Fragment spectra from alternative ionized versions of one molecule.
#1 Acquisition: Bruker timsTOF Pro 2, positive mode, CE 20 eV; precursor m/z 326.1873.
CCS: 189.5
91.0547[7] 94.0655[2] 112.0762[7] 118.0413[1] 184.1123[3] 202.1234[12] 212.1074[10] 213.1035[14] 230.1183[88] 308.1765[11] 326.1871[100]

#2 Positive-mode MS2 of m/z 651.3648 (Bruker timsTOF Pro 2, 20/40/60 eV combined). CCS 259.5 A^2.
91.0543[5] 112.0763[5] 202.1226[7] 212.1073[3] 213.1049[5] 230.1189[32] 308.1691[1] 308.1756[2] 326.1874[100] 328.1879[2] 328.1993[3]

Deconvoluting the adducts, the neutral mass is 325.1800 from 326.1873 as [M+H]+; 325.1788 from 651.3648 as [2M+H]+.
{"formula": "C19H23N3O2", "fragments": "from the [M+H]+ precursor, 308.1765 C19H22N3O+; 230.1183 C14H16NO2+; 213.1035 C13H13N2O+; 212.1074 C14H14NO+; 202.1234 C13H16NO+", "smiles": "Cc1cc(C)n(Cc2ccc(C(=O)N3CC(O)C4(CC4)C3)cc2)n1"}
